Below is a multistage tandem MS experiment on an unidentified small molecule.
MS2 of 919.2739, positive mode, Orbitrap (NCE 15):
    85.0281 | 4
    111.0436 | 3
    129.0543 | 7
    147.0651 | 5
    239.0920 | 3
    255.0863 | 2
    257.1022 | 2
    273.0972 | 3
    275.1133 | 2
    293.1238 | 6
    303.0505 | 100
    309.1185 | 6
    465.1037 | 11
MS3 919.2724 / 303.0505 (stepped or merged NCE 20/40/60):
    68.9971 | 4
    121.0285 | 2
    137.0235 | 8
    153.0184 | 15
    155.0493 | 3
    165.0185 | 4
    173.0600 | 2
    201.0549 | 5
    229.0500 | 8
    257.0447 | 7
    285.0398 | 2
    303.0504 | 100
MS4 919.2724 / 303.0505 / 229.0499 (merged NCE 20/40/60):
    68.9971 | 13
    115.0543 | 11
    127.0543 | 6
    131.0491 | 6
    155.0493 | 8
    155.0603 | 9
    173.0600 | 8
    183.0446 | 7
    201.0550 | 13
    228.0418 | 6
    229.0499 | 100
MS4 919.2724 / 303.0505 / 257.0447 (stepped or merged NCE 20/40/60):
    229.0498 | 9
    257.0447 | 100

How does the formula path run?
C39H51O25+, minus C24H40O18 gives C15H11O7+, minus CH2O2 gives C14H9O5+
- Which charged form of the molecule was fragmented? [M+H]+
- Formula: C39H50O25
- What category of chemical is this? Flavonoids / Flavonoid glycosides
- Best-matching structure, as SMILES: O1C(C)C(O)C(OC2OC(CO)C(O)C(O)C2O)C(O)C1OC1C(Oc2c(-c3ccc(O)c(O)c3)oc3cc(O)cc(O)c3c2=O)OC(COC2OC(C)C(O)C(O)C2O)C(O)C1O
